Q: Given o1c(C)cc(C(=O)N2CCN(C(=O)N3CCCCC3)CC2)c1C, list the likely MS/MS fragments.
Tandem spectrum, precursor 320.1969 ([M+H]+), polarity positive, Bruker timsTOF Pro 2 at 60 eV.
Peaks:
123.0442 100
81.0340 23
112.0764 6
95.0493 5
Ion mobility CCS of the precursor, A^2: 172.1
